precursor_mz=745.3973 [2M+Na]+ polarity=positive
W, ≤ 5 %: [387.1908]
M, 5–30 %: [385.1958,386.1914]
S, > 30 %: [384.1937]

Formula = C16H31N3O4S
Instrument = Bruker timsTOF Pro 2
Collision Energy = 20 eV
Ccs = 271.4
